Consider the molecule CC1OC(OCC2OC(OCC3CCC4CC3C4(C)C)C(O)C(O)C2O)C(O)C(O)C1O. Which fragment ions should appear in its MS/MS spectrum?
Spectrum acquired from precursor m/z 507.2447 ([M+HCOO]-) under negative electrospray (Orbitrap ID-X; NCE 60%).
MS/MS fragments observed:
msms = [(44.998, 51), (59.014, 73), (71.013, 73), (73.029, 49), (83.013, 33), (85.029, 52), (101.024, 100), (113.024, 35)]
